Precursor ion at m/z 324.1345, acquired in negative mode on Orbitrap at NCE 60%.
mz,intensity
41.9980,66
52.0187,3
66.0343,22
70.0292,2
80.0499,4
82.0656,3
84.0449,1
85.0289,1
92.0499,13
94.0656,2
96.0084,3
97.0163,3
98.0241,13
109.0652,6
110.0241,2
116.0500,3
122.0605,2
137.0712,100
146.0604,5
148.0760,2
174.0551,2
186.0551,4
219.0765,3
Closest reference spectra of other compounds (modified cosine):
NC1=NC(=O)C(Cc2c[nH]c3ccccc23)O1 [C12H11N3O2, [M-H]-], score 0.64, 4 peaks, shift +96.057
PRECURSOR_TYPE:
[M-H]-
State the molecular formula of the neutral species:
C18H19N3O3
Peak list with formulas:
137.0712 C7H9N2O-, 66.0343 C4H4N-, 41.9980 CNO-
What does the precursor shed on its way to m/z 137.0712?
C11H9NO2
Substructure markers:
41.9980 = cyanate
Output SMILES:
O=C1CC(C(=O)Nc2onc3c2CCCC3)CN1c1ccccc1
State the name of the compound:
5-oxo-1-phenyl-N-(4,5,6,7-tetrahydro-2,1-benzoxazol-3-yl)pyrrolidine-3-carboxamide
